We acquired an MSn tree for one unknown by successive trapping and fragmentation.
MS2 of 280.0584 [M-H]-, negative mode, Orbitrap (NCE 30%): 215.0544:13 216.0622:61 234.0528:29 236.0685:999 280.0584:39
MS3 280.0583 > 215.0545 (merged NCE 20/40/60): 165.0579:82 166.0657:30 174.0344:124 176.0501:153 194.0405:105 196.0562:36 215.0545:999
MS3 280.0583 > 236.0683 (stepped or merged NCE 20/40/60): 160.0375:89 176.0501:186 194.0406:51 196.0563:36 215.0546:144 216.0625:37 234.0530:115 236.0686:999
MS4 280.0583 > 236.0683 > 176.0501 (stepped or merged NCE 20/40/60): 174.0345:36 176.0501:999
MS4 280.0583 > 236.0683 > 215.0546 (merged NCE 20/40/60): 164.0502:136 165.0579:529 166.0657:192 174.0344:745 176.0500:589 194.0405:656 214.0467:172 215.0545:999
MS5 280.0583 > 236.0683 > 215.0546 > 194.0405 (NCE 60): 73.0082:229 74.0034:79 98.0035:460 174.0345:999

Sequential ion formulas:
C14H9F3NO2- -(CH2FO2)-> C13H7F2N-
C14H9F3NO2- -(CO2)-> C13H9F3N- -(F3H3)-> C13H6N-
C14H9F3NO2- -(CO2)-> C13H9F3N- -(FH2)-> C13H7F2N- -(FH2)-> C13H5FN-
Which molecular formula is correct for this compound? C14H10F3NO2. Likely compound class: Benzene and substituted derivatives / Benzoic acids and derivatives. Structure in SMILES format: O=C(O)c1ccccc1Nc1cccc(C(F)(F)F)c1. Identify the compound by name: flufenamic acid.
